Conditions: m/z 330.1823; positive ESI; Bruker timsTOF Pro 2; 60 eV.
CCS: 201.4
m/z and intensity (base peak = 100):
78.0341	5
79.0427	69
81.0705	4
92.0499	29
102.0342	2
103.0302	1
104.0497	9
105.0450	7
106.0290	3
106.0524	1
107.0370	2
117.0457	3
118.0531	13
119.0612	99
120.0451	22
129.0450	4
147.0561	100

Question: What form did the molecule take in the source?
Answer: [M+H]+
Question: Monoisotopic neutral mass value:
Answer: 329.1739
Question: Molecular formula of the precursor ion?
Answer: C18H24N3O3+
Question: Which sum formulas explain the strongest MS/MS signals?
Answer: 147.0561 C8H7N2O+; 119.0612 C7H7N2+; 79.0427 C5H5N+
Question: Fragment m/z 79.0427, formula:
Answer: C5H5N+
Question: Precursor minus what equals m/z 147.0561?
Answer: C10H17NO2
Question: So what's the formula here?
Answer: C18H23N3O3
Question: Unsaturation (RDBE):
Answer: 9
Question: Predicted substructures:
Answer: amide, pyridine
Question: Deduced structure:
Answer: CC(C)OC1CCC(NC(=O)c2cc(-c3ccncc3)on2)CC1
Question: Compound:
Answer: N-[4-(propan-2-yloxy)cyclohexyl]-5-(pyridin-4-yl)-1,2-oxazole-3-carboxamide
